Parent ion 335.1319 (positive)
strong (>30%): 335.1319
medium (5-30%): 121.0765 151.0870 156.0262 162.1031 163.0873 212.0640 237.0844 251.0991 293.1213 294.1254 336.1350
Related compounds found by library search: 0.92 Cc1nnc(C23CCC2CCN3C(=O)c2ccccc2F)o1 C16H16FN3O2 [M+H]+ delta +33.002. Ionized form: [M+H]+. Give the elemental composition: C16H16F2N4O2. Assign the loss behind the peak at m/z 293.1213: C2H2O. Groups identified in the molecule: amide; pyridine; pyrrolidine. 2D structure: C12(c3nnc(C)o3)CCC1CCN2C(=O)c1ccc(C(F)F)nc1. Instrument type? Bruker timsTOF Pro 2. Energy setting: 20 eV. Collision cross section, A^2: 179.6.
